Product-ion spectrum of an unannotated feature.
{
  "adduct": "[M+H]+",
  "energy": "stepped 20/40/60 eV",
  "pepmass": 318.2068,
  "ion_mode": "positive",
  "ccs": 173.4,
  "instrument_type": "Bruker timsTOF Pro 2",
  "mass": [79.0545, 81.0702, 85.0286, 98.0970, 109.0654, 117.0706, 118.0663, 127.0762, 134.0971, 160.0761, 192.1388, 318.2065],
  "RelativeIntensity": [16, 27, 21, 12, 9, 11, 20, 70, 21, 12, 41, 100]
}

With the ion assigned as [M+H]+, the free molecule has mass 318.2068 - 1.0073 = 317.1995.
10 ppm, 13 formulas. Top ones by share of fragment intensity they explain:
C12H27N7OS -0.8 ppm, 76%
C19H27NO3 +1.4 ppm, 100%
C13H28N5O2P +4.6 ppm, 84%
C12H24FN7O2 +6.2 ppm, 91%
Of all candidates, C19H27NO3 explains the product ions best (+1.4 ppm, RDBE 7).
How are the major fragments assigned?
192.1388 C12H18NO+, loss of C7H10O2
160.0761 C10H10NO+, loss of C9H18O2
134.0971 C9H12N+, loss of C10H16O3
127.0762 C7H11O2+, loss of C12H17NO
118.0663 C8H8N+, loss of C11H20O3
98.0970 C6H12N+, loss of C13H16O3
85.0286 C4H5O2+, loss of C15H23NO
81.0702 C6H9+, loss of C13H19NO3
79.0545 C6H7+, loss of C13H21NO3
All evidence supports C19H27NO3 with the connectivity C1OC(c2ccccc2C)CN(C(=O)CCC2CCCO2)C1C.
